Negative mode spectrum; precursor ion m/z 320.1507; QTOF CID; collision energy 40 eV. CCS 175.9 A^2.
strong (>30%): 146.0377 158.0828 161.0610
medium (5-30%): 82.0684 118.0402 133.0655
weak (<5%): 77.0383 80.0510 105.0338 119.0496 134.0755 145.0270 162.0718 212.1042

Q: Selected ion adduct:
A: [M-H]-
Q: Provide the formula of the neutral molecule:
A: C17H23NO5
Q: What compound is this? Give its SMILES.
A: COCC1(C(=O)O)CCCN1C(=O)CCc1ccccc1OC
Q: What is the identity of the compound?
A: 2-(methoxymethyl)-1-[3-(2-methoxyphenyl)propanoyl]pyrrolidine-2-carboxylic acid
